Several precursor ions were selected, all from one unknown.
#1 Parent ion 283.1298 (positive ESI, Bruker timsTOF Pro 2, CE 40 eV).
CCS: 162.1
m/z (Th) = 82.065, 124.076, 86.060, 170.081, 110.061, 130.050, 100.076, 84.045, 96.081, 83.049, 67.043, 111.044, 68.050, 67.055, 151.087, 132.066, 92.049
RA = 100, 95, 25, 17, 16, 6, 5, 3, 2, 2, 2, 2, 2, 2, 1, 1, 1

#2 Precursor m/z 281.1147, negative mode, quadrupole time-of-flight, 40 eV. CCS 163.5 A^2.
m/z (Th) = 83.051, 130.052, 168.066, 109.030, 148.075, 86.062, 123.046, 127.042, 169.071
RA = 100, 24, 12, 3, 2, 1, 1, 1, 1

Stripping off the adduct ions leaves 282.1225 from 283.1298 as [M+H]+, 282.1220 from 281.1147 as [M-H]-.
formula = C13H18N2O5
fragments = from the [M-H]- precursor, 168.066 C8H10NO3-, 130.052 C5H8NO3-, 109.030 C6H5O2-, 83.051 C5H7O-
smiles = Cc1noc(C)c1C(C)C(=O)N1CCOCC1C(=O)O
